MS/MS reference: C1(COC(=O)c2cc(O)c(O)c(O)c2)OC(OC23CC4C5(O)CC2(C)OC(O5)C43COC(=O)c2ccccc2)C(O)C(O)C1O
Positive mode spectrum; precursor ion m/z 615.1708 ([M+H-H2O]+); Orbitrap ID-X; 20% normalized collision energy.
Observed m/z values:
(123.0436 238) C7H7O2+; (151.0757 79) C9H11O2+; (153.0178 999) C7H5O4+; (171.0288 237) C7H7O5+; (179.0703 231) C10H11O3+; (221.0443 98) C11H9O5+; (297.0609 244) C13H13O8+; (315.0710 247) C13H15O9+; (331.0804 79) C17H15O7+
